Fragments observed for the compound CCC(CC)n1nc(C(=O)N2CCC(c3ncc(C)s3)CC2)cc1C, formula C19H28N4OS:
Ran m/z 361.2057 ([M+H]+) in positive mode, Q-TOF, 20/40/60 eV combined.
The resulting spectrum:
mz,intensity,formula
361.206,61,C19H29N4OS+
291.128,4,C14H19N4OS+
183.096,9,C9H15N2S+
179.119,30,C10H15N2O+
166.069,2,C9H12NS+
109.040,100,C5H5N2O+
